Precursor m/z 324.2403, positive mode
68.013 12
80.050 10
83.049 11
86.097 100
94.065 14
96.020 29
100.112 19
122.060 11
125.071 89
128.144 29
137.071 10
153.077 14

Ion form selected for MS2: [M+H]+
Neutral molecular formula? C16H29N5O2
Which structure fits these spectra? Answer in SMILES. CCCN(CC)CC(C)NC(=O)c1cn(C2CCOCC2)nn1
Give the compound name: N-[(2S)-1-[ethyl(propyl)amino]propan-2-yl]-1-(oxan-4-yl)-1H-1,2,3-triazole-4-carboxamide
MS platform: Bruker timsTOF Pro 2
Which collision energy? 60 eV
CCS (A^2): 187.1
